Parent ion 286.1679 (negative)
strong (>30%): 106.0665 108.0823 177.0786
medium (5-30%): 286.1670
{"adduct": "[M-H]-", "formula": "C15H21N5O", "fragments": "177.0786 C8H9N4O-, 108.0823 C7H10N-, 106.0665 C7H8N-", "smiles": "Cc1ccc(NCCNC(=O)C2(C#N)CCCCC2)nn1", "name": "1-cyano-N-{2-[(6-methylpyridazin-3-yl)amino]ethyl}cyclohexane-1-carboxamide", "instrument": "Bruker timsTOF Pro 2", "collision_energy": "20/40/60 eV combined", "ccs": "174.8"}
